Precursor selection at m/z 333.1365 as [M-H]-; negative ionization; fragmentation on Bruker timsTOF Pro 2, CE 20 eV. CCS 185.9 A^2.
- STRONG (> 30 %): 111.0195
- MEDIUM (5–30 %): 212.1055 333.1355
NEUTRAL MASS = 334.1441
CANDIDATE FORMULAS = C16H19FN4O3 (-1.0 ppm), C14H16F2N8 (-8.4 ppm), C11H25ClF2N4OS (+9.6 ppm); 57 CHNOPSFCl formulas within 10 ppm
FORMULA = C16H19FN4O3
SMILES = CC1CN(C(=O)NC(C)c2nc(-c3cccc(F)c3)no2)CCO1
